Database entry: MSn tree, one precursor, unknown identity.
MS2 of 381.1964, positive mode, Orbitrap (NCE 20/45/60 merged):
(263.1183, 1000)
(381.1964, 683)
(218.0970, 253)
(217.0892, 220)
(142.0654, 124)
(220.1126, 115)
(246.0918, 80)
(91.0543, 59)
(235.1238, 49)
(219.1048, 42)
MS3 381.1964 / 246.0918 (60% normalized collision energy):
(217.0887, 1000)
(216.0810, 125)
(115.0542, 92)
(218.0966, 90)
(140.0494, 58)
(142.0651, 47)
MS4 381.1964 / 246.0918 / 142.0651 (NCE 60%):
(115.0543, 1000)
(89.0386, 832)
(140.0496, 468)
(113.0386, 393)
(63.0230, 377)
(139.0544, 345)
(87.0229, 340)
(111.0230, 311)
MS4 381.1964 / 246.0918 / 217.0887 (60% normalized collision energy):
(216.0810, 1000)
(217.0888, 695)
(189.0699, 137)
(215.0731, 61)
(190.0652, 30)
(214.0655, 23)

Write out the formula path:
C26H25N2O+, minus C9H13N gives C17H12NO+, minus C7H4O gives C10H8N+
C26H25N2O+, minus C9H13N gives C17H12NO+, minus CHO gives C16H11N+
1. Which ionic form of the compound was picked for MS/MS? [M+H]+
2. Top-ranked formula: C26H24N2O
3. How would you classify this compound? Quinolines and derivatives / Phenylquinolines
4. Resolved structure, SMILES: CCC(NC(=O)c1c(C)c(-c2ccccc2)nc2ccccc12)c1ccccc1
